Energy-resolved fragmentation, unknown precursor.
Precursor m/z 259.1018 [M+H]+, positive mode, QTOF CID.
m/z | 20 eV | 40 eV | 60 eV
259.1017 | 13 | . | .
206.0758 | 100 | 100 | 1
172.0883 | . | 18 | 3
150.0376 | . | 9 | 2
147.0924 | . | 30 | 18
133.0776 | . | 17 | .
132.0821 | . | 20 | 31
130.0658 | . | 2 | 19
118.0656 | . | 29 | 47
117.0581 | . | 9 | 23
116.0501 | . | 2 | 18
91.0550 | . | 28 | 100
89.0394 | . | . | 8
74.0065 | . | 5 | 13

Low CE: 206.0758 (C10H12N3S+) most intense. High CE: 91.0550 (C7H7+) most intense.
Q: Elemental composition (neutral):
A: C13H14N4S
Q: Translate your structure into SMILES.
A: Cc1ccc(-c2nnc(SCCC#N)n2C)cc1
